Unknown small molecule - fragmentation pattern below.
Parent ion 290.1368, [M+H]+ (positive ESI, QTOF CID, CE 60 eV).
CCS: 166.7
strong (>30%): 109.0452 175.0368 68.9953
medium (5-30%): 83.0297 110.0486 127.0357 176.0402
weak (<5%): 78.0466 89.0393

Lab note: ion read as [M+H]+, so M = 290.1368 - 1.0073 = 289.1295 Da.
24 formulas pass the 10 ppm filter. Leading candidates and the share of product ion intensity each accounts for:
C9H16FN7O3 -1.2 ppm, 70%
C14H18F3NO2 +1.9 ppm, 95%
C17H17F2NO +5.9 ppm, 76%
Only C14H18F3NO2 explains m/z 68.9953, assigning it to CF3+; C17H17F2NO does not.
Chosen: C14H18F3NO2. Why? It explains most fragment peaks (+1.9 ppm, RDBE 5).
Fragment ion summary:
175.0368 C8H6F3O+, loss of C6H13NO
127.0357 C7H5F2+, loss of C7H14FNO2
78.0466 C6H6+, loss of C8H13F3NO2
68.9953 CF3+, loss of C13H19NO2
We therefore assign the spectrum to OCC1CCC(NCc2ccc(OC(F)(F)F)cc2)C1, a compound of formula C14H18F3NO2.
